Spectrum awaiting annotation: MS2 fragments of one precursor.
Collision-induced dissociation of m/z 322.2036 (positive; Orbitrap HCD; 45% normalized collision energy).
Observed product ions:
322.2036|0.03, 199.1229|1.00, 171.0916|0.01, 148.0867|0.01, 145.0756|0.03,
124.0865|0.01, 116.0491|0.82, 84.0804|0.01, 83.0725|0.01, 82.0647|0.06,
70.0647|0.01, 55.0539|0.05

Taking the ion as [M+H]+, the neutral mass is 322.2036 - 1.0073 = 321.1963 Da.
8 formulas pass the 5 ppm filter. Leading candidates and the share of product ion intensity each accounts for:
C16H24FN5O -0.5 ppm, 100%
C18H28ClN3 -2.7 ppm, 50%
C19H23N5 +3.0 ppm, 100%
C13H25F2N5O2 -4.1 ppm, 8%
Result: C19H23N5 (+3.0 ppm, RDBE 11). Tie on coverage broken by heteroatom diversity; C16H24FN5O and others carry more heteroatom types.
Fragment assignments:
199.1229 C13H15N2+, loss of C6H9N3
145.0756 C9H9N2+, loss of C10H15N3
116.0491 C8H6N+, loss of C11H18N4
82.0647 C5H8N+, loss of C14H16N4
55.0539 C4H7+, loss of C15H17N5
These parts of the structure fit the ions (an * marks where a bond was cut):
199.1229 *C1CCCN(Cc2cccc(C#N)c2)C1
116.0491 *Cc1cccc(C#N)c1
82.0647 *C1CCCN(*)C1
Solution: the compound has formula C19H23N5 and SMILES Cc1cnc(N(C)C2CCCN(Cc3cccc(C#N)c3)C2)nc1.
